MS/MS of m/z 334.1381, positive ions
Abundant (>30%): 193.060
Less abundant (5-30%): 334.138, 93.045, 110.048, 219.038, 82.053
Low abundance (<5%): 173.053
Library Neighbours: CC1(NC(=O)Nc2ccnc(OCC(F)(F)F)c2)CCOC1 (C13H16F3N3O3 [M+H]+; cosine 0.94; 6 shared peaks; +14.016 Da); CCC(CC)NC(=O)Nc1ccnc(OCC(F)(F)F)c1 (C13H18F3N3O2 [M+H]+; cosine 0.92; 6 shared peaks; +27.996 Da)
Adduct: [M+H]+
Candidate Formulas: C10H24ClN3O7 (+1.6 ppm), C14H18F3N3O3 (+2.4 ppm), C20H19N3S (+2.6 ppm), C22H17F2N (-6.3 ppm), C9H25ClN5O4P (-7.3 ppm); 54 CHNOPSFCl formulas within 10 ppm
Formula: C14H18F3N3O3
Smiles: CC1(NC(=O)Nc2ccnc(OCC(F)(F)F)c2)CCOCC1
Instrument: Bruker timsTOF Pro 2
Collision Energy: 20/40/60 eV combined
Ccs: 180.4
